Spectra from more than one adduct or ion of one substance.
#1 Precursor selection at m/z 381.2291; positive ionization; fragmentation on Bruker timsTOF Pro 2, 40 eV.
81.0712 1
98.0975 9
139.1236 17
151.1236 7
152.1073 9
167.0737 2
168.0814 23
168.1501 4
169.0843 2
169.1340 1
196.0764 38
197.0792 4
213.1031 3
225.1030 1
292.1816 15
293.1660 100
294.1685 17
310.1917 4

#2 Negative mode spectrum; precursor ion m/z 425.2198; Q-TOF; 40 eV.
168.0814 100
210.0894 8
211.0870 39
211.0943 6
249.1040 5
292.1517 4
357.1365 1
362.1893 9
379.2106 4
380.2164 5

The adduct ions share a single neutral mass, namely 380.2218 from 381.2291 as [M+H]+, 380.2216 from 425.2198 as [M+HCOO]-.
formula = C22H28N4O2
fragments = from the [M+HCOO]- precursor, 379.2106 C22H27N4O2-; 362.1893 C22H24N3O2-; 249.1040 C16H13N2O-; 211.0870 C13H11N2O-; 168.0814 C12H10N-
smiles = Cc1ccc(-c2cncc(C(=O)N3CCCCC3CNC(=O)CCN)c2)cc1
